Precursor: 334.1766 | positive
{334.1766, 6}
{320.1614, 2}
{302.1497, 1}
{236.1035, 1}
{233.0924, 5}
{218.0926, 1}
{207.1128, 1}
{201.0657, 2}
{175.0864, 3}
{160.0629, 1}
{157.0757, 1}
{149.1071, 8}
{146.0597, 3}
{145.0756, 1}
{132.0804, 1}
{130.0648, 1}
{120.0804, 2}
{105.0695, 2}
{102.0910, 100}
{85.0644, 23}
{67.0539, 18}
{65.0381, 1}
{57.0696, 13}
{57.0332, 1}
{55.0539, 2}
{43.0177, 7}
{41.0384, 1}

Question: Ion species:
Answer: [M+H]+
Question: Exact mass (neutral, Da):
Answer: 333.1689
Question: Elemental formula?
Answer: C17H23N3O4
Question: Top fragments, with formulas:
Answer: 149.1071 C9H13N2+, 102.0910 C5H12NO+, 85.0644 C5H9O+, 67.0539 C5H7+, 57.0696 C4H9+
Question: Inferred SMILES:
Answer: O=C(Nc1ccc2c(c1)CN(C(=O)OC)CC2)NC1CCOCC1
Question: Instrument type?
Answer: Orbitrap ID-X
Question: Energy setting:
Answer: NCE 20/30/60 merged
